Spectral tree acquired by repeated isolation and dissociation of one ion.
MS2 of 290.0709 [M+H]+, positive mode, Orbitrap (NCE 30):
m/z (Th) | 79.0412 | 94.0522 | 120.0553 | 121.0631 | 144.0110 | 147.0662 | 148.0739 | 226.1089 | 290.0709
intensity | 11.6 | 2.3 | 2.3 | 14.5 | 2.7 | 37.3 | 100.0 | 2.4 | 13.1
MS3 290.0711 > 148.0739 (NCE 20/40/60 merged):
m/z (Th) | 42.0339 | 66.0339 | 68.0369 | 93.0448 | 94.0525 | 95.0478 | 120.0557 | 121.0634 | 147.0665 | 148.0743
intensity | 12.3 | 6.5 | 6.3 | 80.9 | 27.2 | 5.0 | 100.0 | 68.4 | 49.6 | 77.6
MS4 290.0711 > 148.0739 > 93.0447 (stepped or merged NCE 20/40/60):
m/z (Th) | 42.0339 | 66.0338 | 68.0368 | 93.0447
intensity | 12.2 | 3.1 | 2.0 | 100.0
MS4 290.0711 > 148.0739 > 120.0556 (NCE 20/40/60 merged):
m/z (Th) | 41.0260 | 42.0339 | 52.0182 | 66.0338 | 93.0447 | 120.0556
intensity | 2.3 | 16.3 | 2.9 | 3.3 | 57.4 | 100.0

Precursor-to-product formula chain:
C12H12N5O2S+ -(C5H4NO2S)-> C7H8N4+ -(CH2N)-> C6H6N3+
Give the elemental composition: C12H11N5O2S. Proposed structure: Cc1cnn2cc(NS(=O)(=O)c3cccnc3)cnc12.
